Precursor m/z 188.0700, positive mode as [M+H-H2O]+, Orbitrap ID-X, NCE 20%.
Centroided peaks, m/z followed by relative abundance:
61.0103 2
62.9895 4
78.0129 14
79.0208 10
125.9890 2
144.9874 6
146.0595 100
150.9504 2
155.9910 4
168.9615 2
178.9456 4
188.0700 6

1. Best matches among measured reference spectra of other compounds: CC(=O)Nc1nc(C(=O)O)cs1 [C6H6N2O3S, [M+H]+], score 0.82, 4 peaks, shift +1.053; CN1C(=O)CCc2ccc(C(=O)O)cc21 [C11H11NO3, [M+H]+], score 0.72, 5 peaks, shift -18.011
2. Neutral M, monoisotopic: 205.0739
3. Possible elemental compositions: C9H13F2NS (-1.9 ppm), C11H11NO3 (-3.0 ppm), C6H11F4NO2 (+3.4 ppm); 5 CHNOPSFCl formulas within 5 ppm
4. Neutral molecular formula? C11H11NO3
5. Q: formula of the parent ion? C11H10NO2+
6. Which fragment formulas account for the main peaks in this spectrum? 146.0595 C9H8NO+
7. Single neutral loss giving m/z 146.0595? C2H2O
8. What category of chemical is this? Isoindoles and derivatives
9. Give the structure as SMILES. O=C(O)CCN1Cc2ccccc2C1=O
